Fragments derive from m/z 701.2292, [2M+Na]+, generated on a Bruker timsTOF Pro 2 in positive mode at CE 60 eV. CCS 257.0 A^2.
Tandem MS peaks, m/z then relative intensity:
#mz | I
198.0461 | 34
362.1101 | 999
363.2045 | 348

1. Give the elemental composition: C16H16F3N3O2
2. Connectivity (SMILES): FC(F)Cn1ccc(C(=O)NC2CCCOc3cc(F)ccc32)n1
